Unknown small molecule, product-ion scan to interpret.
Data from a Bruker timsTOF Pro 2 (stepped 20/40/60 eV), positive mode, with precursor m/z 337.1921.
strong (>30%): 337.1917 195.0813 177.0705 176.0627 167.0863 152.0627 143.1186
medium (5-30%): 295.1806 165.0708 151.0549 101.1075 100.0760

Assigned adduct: [M+H]+. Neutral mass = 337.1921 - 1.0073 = 336.1848 Da.
How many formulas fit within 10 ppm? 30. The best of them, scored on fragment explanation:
C12H26FN6O2P +2.8 ppm, 85%
C21H24N2O2 +3.1 ppm, 100%
C11H22F2N8O2 +4.3 ppm, 85%
Chosen: C21H24N2O2. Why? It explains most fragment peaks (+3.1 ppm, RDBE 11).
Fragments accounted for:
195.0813 C14H11O+, loss of C7H14N2O
177.0705 C14H9+, loss of C7H16N2O2
176.0627 C14H8+, loss of C7H17N2O2
167.0863 C13H11+, loss of C8H14N2O2
165.0708 C13H9+, loss of C8H16N2O2
152.0627 C12H8+, loss of C9H17N2O2
151.0549 C12H7+, loss of C9H18N2O2
143.1186 C7H15N2O+, loss of C14H10O
100.0760 C5H10NO+, loss of C16H15NO
Hence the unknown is CC(=O)N1CCCN(C(=O)C2CC2c2cccc3ccccc23)CC1, corresponding to C21H24N2O2.
